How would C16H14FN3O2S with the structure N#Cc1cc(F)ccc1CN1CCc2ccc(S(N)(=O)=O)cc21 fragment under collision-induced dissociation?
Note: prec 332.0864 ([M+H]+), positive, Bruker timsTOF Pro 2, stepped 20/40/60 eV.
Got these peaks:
strong (>30%): 117.058 [C8H7N+] 198.046 251.098 [C16H12FN2+]
medium (5-30%): 107.030 [C7H4F+] 116.050 [C8H6N+] 133.076 134.040 [C8H5FN+] 180.012 [C8H6NO2S+] 197.039 332.087 [C16H15FN3O2S+]
weak (<5%): 89.039 [C7H5+] 90.047 91.054 [C7H7+] 131.073 [C9H9N+] 151.067 [C8H8FN2+] 249.083 [C16H10FN2+] 250.090 [C16H11FN2+] 315.060 [C16H12FN2O2S+]
CCS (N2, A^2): 172.8
